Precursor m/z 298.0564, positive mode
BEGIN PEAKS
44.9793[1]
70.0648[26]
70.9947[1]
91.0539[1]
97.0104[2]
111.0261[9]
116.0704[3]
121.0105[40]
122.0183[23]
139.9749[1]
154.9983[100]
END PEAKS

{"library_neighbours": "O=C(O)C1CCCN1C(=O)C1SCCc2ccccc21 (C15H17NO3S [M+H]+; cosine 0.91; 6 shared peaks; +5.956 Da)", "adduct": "[M+H]+", "formula": "C13H15NO3S2", "fragments": "154.9983 C7H7S2+, 121.0105 C7H5S+, 70.0648 C4H8N+", "diagnostic_ions": "70.0648 = pyrrolinium (proline/pyrrolidine immonium)", "smiles": "O=C(O)C1CCCN1C(=O)C1SCCc2sccc21", "instrument": "Orbitrap ID-X", "collision_energy": "NCE 60"}
